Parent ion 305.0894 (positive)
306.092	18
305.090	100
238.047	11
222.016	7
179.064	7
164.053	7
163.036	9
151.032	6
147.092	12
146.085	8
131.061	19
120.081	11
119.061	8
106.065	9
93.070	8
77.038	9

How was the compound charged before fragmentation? [M+H]+
What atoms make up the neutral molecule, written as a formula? C14H16N4S2
Assigned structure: CCc1ccc(Nc2nnc(SCCCC#N)s2)cc1
Name: 4-({5-[(4-ethylphenyl)amino]-1,3,4-thiadiazol-2-yl}sulfanyl)butanenitrile
Which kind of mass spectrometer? Bruker timsTOF Pro 2
CE: 20/40/60 eV combined
CCS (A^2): 171.4
